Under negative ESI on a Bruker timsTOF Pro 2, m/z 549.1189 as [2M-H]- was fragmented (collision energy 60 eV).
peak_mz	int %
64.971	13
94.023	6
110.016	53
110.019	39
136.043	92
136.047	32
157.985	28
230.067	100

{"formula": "C11H14FNO4S", "groups": "carboxylic acid; sulfonamide; benzene ring; aryl fluoride", "smiles": "CCN(CC)S(=O)(=O)c1ccc(F)c(C(=O)O)c1", "name": "5-(diethylsulfamoyl)-2-fluorobenzoic acid"}
